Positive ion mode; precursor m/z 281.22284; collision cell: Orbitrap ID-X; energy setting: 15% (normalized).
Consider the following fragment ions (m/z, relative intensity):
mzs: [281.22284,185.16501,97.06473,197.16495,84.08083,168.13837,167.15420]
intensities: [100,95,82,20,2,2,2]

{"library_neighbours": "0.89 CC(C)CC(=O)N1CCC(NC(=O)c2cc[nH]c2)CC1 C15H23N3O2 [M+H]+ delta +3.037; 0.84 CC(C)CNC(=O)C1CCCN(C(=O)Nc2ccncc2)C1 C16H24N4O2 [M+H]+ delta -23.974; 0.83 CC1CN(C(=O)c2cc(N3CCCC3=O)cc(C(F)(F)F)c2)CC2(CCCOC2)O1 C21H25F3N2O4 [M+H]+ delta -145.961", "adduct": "[M+H]+", "candidate_formulas": "C9H28N8S (-0.7 ppm), C16H28N2O2 (+1.7 ppm), C13H29FN2O3 (-2.3 ppm), C11H29ClN6 (+4.8 ppm)", "formula": "C16H28N2O2", "smiles": "N1(C(=O)CC(C)C)CCC(NC(=O)C2CC2(C)C)CC1"}
